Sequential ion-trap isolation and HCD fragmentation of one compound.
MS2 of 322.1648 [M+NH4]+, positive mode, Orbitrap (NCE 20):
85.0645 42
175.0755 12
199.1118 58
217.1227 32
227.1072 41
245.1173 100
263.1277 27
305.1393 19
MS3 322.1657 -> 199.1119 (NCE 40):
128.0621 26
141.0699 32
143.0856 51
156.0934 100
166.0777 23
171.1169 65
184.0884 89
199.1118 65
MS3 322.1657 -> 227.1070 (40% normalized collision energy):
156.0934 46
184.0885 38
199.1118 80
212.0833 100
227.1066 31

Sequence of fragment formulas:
C17H24NO5+ -(C3H9NO4)-> C14H15O+
C17H24NO5+ -(C2H9NO3)-> C15H15O2+
From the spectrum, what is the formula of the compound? C17H20O5
Chemotaxonomic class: Naphthofurans
Assigned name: 1,10-Epoxydecompositin
Candidate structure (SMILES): CC(=O)OC1c2c(C)coc2C(=O)C23OC2CCC(C)C13C
